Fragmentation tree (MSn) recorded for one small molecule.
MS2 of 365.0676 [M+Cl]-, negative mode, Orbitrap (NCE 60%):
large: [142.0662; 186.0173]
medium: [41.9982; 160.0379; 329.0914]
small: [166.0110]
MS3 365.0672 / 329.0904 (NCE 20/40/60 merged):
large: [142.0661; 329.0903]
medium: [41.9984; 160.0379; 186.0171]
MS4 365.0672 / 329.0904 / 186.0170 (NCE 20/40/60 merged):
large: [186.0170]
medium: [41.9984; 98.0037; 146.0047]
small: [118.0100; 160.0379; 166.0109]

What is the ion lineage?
C18H13ClF3N2O-, minus ClH gives C18H12F3N2O-, minus C10H9N gives C8H3F3NO-
Q: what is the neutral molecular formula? C18H13F3N2O
Deduced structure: Cc1nc2ccccc2cc1C(=O)Nc1ccc(C(F)(F)F)cc1
